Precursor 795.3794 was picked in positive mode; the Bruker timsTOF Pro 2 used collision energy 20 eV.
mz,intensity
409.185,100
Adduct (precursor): [2M+Na]+. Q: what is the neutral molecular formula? C20H26N4O4.
